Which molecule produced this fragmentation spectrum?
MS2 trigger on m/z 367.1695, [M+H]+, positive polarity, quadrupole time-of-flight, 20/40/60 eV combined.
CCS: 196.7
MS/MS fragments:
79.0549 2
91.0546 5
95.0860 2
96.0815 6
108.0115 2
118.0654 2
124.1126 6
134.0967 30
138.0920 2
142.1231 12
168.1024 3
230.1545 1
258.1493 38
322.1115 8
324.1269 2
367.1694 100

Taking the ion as [M+H]+, the neutral mass is 367.1695 - 1.0073 = 366.1622 Da.
formula_candidates=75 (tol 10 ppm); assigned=C18H26N2O4S; error=+2.4 ppm; rdbe=7
Proposed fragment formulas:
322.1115 C16H20NO4S+, loss of dimethylamine or ethylamine (C2H7N)
258.1493 C16H20NO2+, loss of C2H7NO2S
168.1024 C9H14NO2+, loss of C9H13NO2S
142.1231 C8H16NO+, loss of C10H11NO3S
134.0967 C9H12N+, loss of C9H15NO4S
124.1126 C8H14N+, loss of C10H13NO4S
96.0815 C6H10N+, loss of C12H17NO4S
91.0546 C7H7+, loss of C11H20N2O4S; benzyl/tropylium
Candidate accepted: CN(C)S(=O)(=O)c1ccc(CC(=O)N2CCC3(CCCOC3)C2)cc1, C18H26N2O4S.
Isomeric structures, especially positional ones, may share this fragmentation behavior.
